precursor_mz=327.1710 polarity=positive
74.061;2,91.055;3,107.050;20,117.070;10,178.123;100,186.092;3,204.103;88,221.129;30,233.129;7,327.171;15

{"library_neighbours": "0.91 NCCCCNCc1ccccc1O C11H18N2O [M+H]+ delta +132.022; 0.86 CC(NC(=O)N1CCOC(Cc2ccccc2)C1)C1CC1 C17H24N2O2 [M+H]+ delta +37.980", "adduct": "[M+H]+", "formula": "C19H22N2O3", "rdbe": "10", "smiles": "O=C(NCc1ccc(O)cc1)N1CCOC(Cc2ccccc2)C1", "instrument": "Bruker timsTOF Pro 2", "collision_energy": "20 eV", "ccs": "179.9"}
